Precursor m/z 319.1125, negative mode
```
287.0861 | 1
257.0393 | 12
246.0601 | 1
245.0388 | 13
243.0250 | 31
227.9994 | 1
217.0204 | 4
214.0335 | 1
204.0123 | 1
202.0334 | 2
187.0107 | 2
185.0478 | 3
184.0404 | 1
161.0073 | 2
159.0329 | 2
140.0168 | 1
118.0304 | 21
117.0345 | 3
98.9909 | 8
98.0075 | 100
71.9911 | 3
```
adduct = [M-H]-
formula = C16H20N2O3S
precursor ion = C16H19N2O3S-
groups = amide, methoxy, benzene ring
smiles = CCOc1ccc(C(COC)NC(=O)c2csnc2C)cc1
instrument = Bruker timsTOF Pro 2
collision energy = 40 eV
ccs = 183.2
